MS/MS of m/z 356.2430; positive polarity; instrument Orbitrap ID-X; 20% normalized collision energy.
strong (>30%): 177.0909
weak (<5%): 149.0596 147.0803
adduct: [M+NH4]+
neutral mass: 338.2093
formula: C19H30O5
fragments: 177.0909 C11H13O2+
class: Organoheterocyclic compounds > Benzodioxoles
smiles: c1c(CCC)c(COCCOCCOCCCC)cc2c1OCO2
name: Piperonyl butoxide
